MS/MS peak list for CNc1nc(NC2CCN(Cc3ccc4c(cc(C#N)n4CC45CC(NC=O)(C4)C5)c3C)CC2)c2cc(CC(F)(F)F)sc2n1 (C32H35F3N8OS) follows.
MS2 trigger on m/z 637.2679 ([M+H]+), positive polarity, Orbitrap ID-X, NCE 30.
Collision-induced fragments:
M/Z I
96.0803 0.04
124.0753 0.02
169.0758 0.09
292.1448 1.00
